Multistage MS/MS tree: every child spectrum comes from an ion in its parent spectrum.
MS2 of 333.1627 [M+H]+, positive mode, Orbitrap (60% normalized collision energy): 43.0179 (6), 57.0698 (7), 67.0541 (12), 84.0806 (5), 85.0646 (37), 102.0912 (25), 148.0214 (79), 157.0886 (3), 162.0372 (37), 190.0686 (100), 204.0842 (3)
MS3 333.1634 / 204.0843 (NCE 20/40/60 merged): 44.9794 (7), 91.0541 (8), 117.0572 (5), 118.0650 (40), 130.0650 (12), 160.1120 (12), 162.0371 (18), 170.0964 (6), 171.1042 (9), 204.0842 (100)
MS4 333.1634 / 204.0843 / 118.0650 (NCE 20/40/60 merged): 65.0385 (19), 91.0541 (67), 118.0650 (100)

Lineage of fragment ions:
C18H25N2O2S+, minus C6H11NO2 gives C12H14NS+, minus C4H6S gives C8H8N+
- Chemical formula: C18H24N2O2S
- Compound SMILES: CCCn1cc(SCC(=O)NCC2CCCO2)c2ccccc21
